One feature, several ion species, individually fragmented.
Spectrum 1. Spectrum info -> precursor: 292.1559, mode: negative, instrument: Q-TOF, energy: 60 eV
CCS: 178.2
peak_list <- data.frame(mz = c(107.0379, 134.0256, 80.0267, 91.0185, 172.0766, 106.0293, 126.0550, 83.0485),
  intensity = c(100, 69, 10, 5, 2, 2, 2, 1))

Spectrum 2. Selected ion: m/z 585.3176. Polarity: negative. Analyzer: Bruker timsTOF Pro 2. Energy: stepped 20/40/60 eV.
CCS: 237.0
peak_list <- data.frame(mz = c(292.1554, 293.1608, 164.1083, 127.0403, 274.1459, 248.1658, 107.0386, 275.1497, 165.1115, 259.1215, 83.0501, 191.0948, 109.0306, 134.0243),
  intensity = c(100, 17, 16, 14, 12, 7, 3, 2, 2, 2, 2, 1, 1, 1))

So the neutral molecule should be 293.1632 from 292.1559 as [M-H]-, 293.1624 from 585.3176 as [2M-H]-.
Neutral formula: C16H23NO4
Fragment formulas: from the [2M-H]- precursor, 292.1554 C16H22NO4-; 274.1459 C16H20NO3-; 248.1658 C15H22NO2-; 164.1083 C10H14NO-; 127.0403 C6H7O3-
Putative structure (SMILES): CCC(C)Oc1cccc(NC(=O)CC(C)(C)C(=O)O)c1
Compound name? 3-{[3-(butan-2-yloxy)phenyl]carbamoyl}-2,2-dimethylpropanoic acid
